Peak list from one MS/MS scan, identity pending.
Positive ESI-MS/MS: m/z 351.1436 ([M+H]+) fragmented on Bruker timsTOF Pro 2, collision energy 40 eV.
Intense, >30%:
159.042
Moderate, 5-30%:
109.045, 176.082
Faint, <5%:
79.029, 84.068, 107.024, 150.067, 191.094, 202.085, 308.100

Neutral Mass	350.1354
Precursor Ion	C17H18F3N4O+
Fragments	176.082 C9H10N3O+, 159.042 C8H6F3+, 150.067 C7H8N3O+, 109.045 C7H6F+, 84.068 C4H8N2+
Formula	C17H17F3N4O
Smiles	O=C(c1cnccn1)N1CCN(Cc2ccc(C(F)(F)F)cc2)CC1
